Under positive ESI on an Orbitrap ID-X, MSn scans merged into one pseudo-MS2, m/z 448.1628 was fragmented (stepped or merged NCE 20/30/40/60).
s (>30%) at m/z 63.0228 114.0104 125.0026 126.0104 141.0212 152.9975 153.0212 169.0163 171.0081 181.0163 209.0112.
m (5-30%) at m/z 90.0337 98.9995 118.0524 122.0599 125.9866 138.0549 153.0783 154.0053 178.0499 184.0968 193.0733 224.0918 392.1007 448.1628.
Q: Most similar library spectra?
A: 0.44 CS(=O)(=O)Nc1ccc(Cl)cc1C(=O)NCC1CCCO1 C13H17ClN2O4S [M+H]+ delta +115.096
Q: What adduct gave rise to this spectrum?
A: [M+H]+
Q: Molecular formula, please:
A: C22H26ClN3O5
Q: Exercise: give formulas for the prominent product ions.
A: 392.1007 C18H19ClN3O5+; 209.0112 C9H6ClN2O2+; 184.0968 C9H14NO3+; 181.0163 C8H6ClN2O+; 178.0499 C9H8NO3+; 169.0163 C7H6ClN2O+; 153.0212 C7H6ClN2+; 141.0212 C6H6ClN2+
Q: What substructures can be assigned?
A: amide; methoxy; benzene ring; pyrazole; aryl chloride
Q: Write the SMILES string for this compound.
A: COc1cc(NC(=O)Cn2c3ccc(Cl)cc3c(=O)n2C(C)(C)C)cc(OC)c1OC
